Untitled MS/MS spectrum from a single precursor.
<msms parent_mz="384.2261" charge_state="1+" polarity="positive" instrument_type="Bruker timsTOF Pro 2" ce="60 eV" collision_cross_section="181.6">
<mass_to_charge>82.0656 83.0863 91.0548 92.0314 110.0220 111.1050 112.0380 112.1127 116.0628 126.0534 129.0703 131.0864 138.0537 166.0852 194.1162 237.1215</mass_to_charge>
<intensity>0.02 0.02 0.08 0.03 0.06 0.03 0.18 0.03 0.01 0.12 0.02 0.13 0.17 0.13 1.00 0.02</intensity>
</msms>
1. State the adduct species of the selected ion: [M+H]+
2. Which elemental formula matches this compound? C20H28F3N3O
3. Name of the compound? 3-(2-methyl-2,3-dihydro-1H-inden-2-yl)-1-{2-[1-(2,2,2-trifluoroethyl)piperidin-4-yl]ethyl}urea
4. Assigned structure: C(CC1CCN(CC(F)(F)F)CC1)NC(=O)NC1(C)Cc2ccccc2C1
